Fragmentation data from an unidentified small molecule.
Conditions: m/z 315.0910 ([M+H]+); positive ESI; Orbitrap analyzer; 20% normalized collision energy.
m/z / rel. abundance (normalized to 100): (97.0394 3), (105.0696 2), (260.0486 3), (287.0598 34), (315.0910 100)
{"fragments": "287.0598 C13H11N4O2S+", "formula": "C15H14N4O2S", "smiles": "CCOc1cc(C(=O)Nc2nc3c(C)cccc3s2)ncn1", "name": "6-ethoxy-N-(4-methyl-1,3-benzothiazol-2-yl)pyrimidine-4-carboxamide"}
